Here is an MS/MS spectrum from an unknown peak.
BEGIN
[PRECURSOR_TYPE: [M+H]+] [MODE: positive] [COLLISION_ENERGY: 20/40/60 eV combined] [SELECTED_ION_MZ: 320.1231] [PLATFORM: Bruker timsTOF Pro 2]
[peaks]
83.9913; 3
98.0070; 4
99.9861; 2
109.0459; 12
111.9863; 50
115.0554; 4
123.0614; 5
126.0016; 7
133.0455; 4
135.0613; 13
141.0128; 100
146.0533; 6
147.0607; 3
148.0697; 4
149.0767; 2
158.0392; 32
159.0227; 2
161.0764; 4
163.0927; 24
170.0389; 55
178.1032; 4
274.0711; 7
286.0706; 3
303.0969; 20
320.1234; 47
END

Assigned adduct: [M+H]+. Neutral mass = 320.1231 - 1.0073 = 319.1158 Da.
Elemental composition C16H18FN3OS (+1.1 ppm, RDBE 9), picked from 48 formulas within 10 ppm.
Top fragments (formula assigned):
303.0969 C16H16FN2OS+, loss of ammonia (H3N)
274.0711 C15H13FNOS+, loss of CH6N2
170.0389 C6H8N3OS+, loss of C10H11F
163.0927 C11H12F+, loss of C5H7N3OS
158.0392 C10H5FN+, loss of C6H14N2OS
135.0613 C9H8F+, loss of C7H11N3OS
126.0016 C5H4NOS+, loss of C11H15FN2
111.9863 C4H2NOS+, loss of C12H17FN2
109.0459 C7H6F+, loss of C9H13N3OS; fluorobenzyl
Parts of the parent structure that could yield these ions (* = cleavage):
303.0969 *Cc1nc(C(=O)N2CCC(C)C2c2cccc(F)c2)cs1
170.0389 *CN(*)C(=O)c1csc(CN)n1
163.0927 *CCC(C)C(*)c1cccc(F)c1
135.0613 *C(C)C(*)c1cccc(F)c1
Pretty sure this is CC1CCN(C(=O)c2csc(CN)n2)C1c1cccc(F)c1 - formula checks out as C16H18FN3OS.
